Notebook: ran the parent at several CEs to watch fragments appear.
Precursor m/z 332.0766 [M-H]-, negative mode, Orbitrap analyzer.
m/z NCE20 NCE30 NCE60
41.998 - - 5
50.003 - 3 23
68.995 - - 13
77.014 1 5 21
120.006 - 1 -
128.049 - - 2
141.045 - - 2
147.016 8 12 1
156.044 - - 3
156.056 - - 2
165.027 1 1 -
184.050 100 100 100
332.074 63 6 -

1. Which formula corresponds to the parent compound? C15H10F3N5O
2. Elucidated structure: O=C(Nc1ccc(-c2ccn[nH]2)cc1)c1nccc(C(F)(F)F)n1
